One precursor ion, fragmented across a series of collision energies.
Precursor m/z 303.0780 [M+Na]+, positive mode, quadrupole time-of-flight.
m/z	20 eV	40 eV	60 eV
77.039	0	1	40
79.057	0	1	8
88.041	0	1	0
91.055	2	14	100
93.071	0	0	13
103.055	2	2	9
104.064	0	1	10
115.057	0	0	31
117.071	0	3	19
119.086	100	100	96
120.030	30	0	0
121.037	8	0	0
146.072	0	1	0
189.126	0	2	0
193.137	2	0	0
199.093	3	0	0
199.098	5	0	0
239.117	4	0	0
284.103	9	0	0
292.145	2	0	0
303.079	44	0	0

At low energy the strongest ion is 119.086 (C9H11+), but at high energy 91.055 (C7H7+) outgrows it.
FRAGMENTS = 120.030 C4H5N2NaO+; 119.086 C9H11+; 117.071 C9H9+; 93.071 C7H9+; 91.055 C7H7+; 77.039 C6H5+
FORMULA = C13H16N2O3S
SMILES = Cc1ccc(C)c(CS(=O)(=O)Cc2nnc(C)o2)c1
NAME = 2-{[(2,5-dimethylphenyl)methanesulfonyl]methyl}-5-methyl-1,3,4-oxadiazole
